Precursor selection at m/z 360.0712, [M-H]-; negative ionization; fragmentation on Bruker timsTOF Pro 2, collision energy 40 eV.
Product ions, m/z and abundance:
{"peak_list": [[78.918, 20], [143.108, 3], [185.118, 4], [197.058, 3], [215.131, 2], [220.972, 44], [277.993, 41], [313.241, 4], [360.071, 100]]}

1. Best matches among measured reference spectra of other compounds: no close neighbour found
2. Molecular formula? C17H20BrN3O
3. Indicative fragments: 78.918 = bromide
4. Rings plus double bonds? 9
5. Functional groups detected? amide, benzene ring, pyrazole, aryl bromide
6. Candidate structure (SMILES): CN(C(=O)c1cc(-c2ccc(Br)cc2)[nH]n1)C1CCCCC1
